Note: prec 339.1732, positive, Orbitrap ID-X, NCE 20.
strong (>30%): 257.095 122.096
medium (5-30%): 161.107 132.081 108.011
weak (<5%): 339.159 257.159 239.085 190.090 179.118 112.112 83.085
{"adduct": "[M+H]+", "precursor_ion": "C17H27N2O3S+", "formula": "C17H26N2O3S", "smiles": "Cc1ccc(C)c(NC(=O)CN(C2CCCCC2)S(C)(=O)=O)c1"}
